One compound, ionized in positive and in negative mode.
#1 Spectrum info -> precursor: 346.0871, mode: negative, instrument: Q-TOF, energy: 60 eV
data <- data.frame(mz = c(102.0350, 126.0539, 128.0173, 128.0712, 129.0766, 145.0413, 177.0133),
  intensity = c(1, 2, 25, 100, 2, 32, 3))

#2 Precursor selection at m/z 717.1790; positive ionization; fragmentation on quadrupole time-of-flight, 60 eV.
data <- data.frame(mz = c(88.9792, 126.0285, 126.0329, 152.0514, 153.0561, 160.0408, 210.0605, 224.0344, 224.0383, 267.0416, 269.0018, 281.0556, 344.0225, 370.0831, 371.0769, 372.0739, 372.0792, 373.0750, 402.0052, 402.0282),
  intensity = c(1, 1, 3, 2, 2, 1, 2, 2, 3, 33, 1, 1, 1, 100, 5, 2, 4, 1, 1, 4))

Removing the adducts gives 347.0944 from 346.0871 as [M-H]-; 347.0949 from 717.1790 as [2M+Na]+.
Formula: C16H17N3O4S
Fragments: from the [2M+Na]+ precursor, 370.0831 C16H17N3NaO4S+
Smiles: n1nc(SCC(=O)N2CCC(C(=O)O)CC2)oc1-c1ccccc1
Name: 1-{2-[(5-phenyl-1,3,4-oxadiazol-2-yl)sulfanyl]acetyl}piperidine-4-carboxylic acid
